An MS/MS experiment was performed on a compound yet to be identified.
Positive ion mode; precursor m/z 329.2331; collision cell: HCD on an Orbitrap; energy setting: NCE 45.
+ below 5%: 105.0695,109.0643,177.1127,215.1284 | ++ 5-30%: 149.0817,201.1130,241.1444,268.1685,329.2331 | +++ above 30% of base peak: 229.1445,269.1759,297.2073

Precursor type [M+H]+; M(neutral) = 329.2331 - 1.0073 = 328.2258 Da.
8 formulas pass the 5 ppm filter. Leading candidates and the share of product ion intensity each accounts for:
C9H26F2N10O -0.3 ppm, 76%
C19H28N4O -1.5 ppm, 100%
C14H28F4N4 +2.5 ppm, 38%
C12H25FN10 +3.2 ppm, 72%
C16H29FN4O2 -5.0 ppm, 57%
Of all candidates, C19H28N4O explains the product ions best (-1.5 ppm, RDBE 8).
Interpreting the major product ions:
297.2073 C18H25N4+, loss of methanol (CH4O)
269.1759 C16H21N4+, loss of C3H8O
241.1444 C14H17N4+, loss of C5H12O
229.1445 C13H17N4+, loss of C6H12O
215.1284 C12H15N4+, loss of C7H14O
201.1130 C11H13N4+, loss of C8H16O
177.1127 C9H13N4+, loss of C10H16O
149.0817 C7H9N4+, loss of C12H20O
109.0643 C7H9O+, loss of C12H20N4
Answer: C19H28N4O, CCn1c(Cc2ccccc2C)nnc1N1CCCC(C)(OC)C1
Spatial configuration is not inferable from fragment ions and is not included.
